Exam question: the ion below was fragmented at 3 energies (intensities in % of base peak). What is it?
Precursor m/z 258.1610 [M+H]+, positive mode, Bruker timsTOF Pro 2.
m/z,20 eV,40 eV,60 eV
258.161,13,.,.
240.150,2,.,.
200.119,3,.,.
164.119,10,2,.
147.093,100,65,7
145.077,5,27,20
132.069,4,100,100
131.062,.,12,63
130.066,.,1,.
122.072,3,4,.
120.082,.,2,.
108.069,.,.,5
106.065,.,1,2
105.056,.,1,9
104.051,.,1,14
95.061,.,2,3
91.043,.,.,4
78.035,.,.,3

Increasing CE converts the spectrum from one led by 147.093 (C9H11N2+) to one led by 132.069 (C8H8N2+).
{"formula": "C15H19N3O", "smiles": "C(NC(=O)C1CC=CC1)(c1nccc(C)n1)C1CC1"}
